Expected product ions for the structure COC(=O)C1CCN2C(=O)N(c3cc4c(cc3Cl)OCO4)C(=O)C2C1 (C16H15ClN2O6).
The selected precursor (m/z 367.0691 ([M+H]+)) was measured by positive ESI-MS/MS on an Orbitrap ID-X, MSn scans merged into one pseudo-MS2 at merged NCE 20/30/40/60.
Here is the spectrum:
intense (above 30% of base peak)	82.0650 [C5H8N+],110.0598 [C6H8NO+],142.0861 [C7H12NO2+]
moderate (5-30%)	54.0338 [C3H4N+],55.0542 [C4H7+],67.0416 [C4H5N+],67.0542 [C5H7+],80.0494 [C5H6N+],82.0287 [C4H4NO+],84.0804 [C5H10N+],113.1070,115.1227,139.9894 [C6H3ClNO+],167.9844 [C7H3ClNO2+],197.9944 [C8H5ClNO3+],255.0762 [C14H11N2O3+],307.0484 [C14H12ClN2O4+],349.0575 [C16H14ClN2O5+],367.0692 [C16H16ClN2O6+]
